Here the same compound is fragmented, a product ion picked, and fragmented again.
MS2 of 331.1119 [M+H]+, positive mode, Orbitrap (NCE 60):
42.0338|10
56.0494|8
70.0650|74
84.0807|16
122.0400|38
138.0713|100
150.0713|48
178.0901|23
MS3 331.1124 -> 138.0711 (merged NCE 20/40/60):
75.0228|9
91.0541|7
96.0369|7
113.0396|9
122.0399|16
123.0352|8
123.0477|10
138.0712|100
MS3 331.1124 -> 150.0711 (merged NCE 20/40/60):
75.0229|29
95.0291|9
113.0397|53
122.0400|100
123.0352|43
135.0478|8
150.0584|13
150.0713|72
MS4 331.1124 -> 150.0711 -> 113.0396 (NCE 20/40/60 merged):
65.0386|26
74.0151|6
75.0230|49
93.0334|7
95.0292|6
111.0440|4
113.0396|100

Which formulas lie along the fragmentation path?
C14H20FN2O4S+ -(C6H11NO4S)-> C8H9FN+
C14H20FN2O4S+ -(C5H11NO4S)-> C9H9FN+
1. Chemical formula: C14H19FN2O4S
2. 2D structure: O=C(O)CS(=O)(=O)CCN1CCN(c2ccc(F)cc2)CC1
